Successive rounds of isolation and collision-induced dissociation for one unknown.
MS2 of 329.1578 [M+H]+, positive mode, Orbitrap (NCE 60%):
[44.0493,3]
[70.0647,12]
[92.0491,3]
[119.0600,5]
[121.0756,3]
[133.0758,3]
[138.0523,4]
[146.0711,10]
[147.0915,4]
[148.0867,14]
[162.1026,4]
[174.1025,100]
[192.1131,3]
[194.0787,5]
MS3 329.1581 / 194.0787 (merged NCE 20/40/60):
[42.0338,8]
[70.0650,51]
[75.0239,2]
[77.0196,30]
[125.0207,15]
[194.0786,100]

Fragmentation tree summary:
C15H20F3N4O+, minus C7H9N3 gives C8H11F3NO+
Q: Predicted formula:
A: C15H19F3N4O
Q: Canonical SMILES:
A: CN(C(=O)CCC(F)(F)F)C1CN(c2cc3c(nn2)CCC3)C1
